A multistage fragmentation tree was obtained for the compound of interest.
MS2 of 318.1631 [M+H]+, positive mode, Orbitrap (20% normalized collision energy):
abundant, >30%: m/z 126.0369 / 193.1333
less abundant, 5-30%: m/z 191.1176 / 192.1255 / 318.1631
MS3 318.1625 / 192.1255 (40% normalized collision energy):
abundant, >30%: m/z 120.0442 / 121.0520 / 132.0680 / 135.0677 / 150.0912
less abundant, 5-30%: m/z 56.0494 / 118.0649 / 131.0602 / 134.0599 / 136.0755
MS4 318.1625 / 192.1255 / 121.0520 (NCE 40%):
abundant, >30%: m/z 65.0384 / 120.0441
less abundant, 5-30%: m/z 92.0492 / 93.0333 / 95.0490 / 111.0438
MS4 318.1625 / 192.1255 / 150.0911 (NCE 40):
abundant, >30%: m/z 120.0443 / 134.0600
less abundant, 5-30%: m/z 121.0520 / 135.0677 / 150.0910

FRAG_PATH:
C17H24N3OS+, minus C6H8NS gives C11H16N2O+, minus C4H9N gives C7H7NO+
C17H24N3OS+, minus C6H8NS gives C11H16N2O+, minus C2H4N gives C9H12NO+
FORMULA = C17H23N3OS
SMILES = c1ccc(N2CCN(Cc3sc(C)nc3C)CC2)c(OC)c1
